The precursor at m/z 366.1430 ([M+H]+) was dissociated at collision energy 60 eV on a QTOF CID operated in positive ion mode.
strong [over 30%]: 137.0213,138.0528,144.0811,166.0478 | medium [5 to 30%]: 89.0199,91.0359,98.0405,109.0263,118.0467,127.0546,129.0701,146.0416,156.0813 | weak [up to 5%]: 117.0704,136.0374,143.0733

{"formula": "C18H18F3N3O2", "smiles": "N(C(=O)CNC(=O)C1CNCC1C(F)(F)F)c1cccc2ccccc12"}
